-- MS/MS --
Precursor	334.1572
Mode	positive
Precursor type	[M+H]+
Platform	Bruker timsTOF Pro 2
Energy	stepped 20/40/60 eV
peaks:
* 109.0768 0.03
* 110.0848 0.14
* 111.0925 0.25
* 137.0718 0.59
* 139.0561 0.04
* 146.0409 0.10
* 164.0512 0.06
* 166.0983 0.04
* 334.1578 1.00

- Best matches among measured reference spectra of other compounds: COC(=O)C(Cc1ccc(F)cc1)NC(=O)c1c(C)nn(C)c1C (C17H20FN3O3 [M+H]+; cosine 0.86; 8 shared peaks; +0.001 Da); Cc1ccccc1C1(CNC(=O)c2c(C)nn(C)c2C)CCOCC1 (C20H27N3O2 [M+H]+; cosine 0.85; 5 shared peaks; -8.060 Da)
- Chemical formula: C17H20FN3O3
- Fragment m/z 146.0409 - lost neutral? C8H16N2O3
- Which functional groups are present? ester; amide; methoxy; benzene ring; pyrazole; aryl fluoride
- Structural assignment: COC(=O)C(CNC(=O)c1c(C)nn(C)c1C)c1ccc(F)cc1
